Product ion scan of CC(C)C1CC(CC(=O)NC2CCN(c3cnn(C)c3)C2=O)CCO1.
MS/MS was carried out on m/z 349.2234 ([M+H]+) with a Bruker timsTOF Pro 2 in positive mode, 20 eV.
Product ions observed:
#M/Z	rel. int.	label
181.109	100.0	C8H13N4O+
331.213	54.5	C18H27N4O2+
164.083	14.5	C8H10N3O+
349.224	12.4	C18H29N4O3+
169.123	6.3	C10H17O2+
110.072	4.0	C5H8N3+
